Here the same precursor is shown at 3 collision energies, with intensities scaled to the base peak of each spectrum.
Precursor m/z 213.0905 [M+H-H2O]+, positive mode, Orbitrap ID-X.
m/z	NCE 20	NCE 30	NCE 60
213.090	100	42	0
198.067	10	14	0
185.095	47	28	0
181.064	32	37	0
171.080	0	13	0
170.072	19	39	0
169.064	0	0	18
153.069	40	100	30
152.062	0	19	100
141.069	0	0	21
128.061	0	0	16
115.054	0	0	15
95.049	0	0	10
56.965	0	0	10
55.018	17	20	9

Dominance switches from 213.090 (C14H13O2+) to 152.062 (C12H8+) across the collision energy range.
What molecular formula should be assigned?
C14H14O3
What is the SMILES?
C1(OC)=CC(=O)OC(C=Cc2ccccc2)C1
Which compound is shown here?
Kawain
Taxonomic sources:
Piper methysticum, Piper majusculum and 4 more
